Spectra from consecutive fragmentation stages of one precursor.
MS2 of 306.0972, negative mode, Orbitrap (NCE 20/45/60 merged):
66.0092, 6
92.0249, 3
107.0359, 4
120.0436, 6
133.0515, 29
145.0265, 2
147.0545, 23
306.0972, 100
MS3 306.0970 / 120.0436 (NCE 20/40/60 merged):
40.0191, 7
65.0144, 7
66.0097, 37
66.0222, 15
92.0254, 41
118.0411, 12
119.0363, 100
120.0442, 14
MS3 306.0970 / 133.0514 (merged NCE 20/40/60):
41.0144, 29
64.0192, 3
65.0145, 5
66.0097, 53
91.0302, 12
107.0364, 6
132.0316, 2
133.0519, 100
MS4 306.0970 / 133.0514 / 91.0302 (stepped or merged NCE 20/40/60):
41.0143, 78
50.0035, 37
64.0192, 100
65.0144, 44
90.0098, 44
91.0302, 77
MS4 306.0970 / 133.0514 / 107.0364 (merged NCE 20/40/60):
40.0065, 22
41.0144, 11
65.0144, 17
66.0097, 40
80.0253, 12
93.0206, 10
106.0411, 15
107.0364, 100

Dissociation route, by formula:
C14H11F3N5-, minus C9H7F3N gives C5H4N4-
C14H11F3N5-, minus C8H6F3N gives C6H5N4-, minus CH2N2 gives C5H3N2-
C14H11F3N5-, minus C8H6F3N gives C6H5N4-, minus C2H2 gives C4H3N4-
1. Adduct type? [M-H]-
2. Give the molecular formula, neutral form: C14H12F3N5
3. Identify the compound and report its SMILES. Cc1cc(NCc2ccc(C(F)(F)F)cc2)n2ncnc2n1
